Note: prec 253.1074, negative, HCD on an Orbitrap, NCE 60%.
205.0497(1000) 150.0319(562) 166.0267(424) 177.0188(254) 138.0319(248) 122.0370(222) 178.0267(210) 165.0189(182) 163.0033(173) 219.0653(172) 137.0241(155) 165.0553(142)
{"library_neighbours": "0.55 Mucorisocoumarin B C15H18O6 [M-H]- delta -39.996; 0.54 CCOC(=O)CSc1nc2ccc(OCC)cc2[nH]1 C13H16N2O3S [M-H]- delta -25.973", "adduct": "[M-H]-", "candidate_formulas": "C11H20F2O2S (-2.1 ppm), C13H18O5 (-2.9 ppm), C9H14F4N4 (-3.1 ppm); 7 CHNOPSFCl formulas within 5 ppm", "formula": "C13H18O5", "class": "Carbonyl compounds", "smiles": "CCCC(=O)c1c(OC)cc(O)c(CCO)c1O", "name": "Phomalone", "reported_from": "Leptosphaeria etheridgei"}
